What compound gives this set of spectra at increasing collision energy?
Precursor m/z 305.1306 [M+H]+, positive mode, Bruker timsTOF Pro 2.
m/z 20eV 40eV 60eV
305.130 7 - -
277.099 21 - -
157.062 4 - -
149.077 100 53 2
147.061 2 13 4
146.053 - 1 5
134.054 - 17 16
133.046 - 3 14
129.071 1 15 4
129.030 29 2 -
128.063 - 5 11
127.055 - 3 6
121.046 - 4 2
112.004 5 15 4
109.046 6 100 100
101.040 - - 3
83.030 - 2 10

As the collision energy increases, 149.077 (C10H10F+) gives way to 109.046 (C7H6F+) as the dominant ion.
{"fragments": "277.099 C14H14FN2O3+; 149.077 C10H10F+; 147.061 C10H8F+; 134.054 C9H7F+; 133.046 C9H6F+; 129.030 C4H5N2O3+; 128.063 C10H8+; 112.004 C4H2NO3+", "formula": "C16H17FN2O3", "smiles": "C1C(NC(=O)c2coc(OCC)n2)CC1c1cccc(F)c1", "name": "2-ethoxy-N-[(1r,3r)-3-(3-fluorophenyl)cyclobutyl]-1,3-oxazole-4-carboxamide"}
